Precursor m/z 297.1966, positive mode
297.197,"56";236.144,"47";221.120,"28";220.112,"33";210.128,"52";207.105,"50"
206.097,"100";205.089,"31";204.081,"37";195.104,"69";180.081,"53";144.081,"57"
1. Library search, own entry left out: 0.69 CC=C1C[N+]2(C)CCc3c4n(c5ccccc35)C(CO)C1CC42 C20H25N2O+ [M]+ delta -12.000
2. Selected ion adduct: [M+H]+
3. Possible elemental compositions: C19H24N2O (+1.6 ppm), C16H25FN2O2 (-2.3 ppm), C9H22F2N8O (+2.9 ppm), C17H29O2P (-4.0 ppm); 8 CHNOPSFCl formulas within 5 ppm
4. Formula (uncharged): C19H24N2O
5. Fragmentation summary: 206.097 C15H12N+, 195.104 C14H13N+, 144.081 C10H10N+
6. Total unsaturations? 9
7. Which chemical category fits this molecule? Alkaloids and derivatives / Eburnan-type alkaloids
8. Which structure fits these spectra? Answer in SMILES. CCC12CCCN3CCc4c(n(c5ccccc45)C(O)C1)C32
9. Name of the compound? 14-Isoeburnamine
10. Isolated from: Kopsia arborea, Kopsia officinalis, Leuconotis griffithii, among others
11. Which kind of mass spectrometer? Orbitrap ID-X, MSn scans merged into one pseudo-MS2
12. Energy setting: stepped or merged NCE 20/40/45/60
